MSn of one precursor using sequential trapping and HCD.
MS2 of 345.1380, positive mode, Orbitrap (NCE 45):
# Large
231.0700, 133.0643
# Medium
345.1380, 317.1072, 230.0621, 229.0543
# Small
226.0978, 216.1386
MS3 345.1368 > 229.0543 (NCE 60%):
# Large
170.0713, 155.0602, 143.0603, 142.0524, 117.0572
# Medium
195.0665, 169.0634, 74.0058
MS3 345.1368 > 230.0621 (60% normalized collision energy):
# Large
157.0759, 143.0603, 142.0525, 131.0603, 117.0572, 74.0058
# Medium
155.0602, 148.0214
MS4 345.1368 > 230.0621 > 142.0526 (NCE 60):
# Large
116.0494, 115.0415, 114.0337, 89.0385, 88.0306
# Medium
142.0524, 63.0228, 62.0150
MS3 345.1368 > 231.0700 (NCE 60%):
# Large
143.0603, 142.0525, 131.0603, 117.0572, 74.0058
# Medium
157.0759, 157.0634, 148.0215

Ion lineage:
C17H21N4O2S+ -(C6H12O2)-> C11H9N4S+
C17H21N4O2S+ -(C6H11O2)-> C11H10N4S+
C17H21N4O2S+ -(C6H10O2)-> C11H11N4S+
Adduct	[M+H]+
Formula	C17H20N4O2S
Smiles	CCOC(=O)C(CC)Sc1nnc(-c2c[nH]c3ccccc23)n1C
